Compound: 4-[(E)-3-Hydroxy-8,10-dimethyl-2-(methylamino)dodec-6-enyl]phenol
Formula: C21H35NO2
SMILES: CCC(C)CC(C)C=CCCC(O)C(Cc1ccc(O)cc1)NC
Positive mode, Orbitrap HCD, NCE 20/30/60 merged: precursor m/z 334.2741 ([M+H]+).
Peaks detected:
mzs: [55.0541, 107.0490, 109.1011, 150.0914, 176.1074, 210.2221, 316.2639, 334.2743]
intensities: [7, 76, 4, 4, 5, 5, 21, 100]
assignment: ["C4H7+", "C7H7O+", "C8H13+", "C9H12NO+", "C11H14NO+", "C14H28N+", "C21H34NO+", "C21H36NO2+"]
